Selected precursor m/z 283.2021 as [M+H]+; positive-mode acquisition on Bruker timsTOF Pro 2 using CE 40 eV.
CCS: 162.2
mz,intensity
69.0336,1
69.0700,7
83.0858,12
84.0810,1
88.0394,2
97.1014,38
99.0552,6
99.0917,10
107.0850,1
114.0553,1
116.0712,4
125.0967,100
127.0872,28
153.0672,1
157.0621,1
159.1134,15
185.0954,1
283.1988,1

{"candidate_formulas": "C8H26N8OS (-0.7 ppm), C15H26N2O3 (+1.7 ppm), C9H27N6O2P (+5.4 ppm), C15H29ClF2 (+7.9 ppm); 10 CHNOPSFCl formulas within 10 ppm", "formula": "C15H26N2O3", "precursor_ion": "C15H27N2O3+", "smiles": "COC(=O)N1CCCN(C(=O)C2C(C)(C)C2(C)C)CC1"}
